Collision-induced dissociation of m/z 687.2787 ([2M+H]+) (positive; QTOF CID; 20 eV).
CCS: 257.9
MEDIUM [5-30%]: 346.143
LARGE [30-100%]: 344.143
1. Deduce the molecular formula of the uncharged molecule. C18H21N3O2S
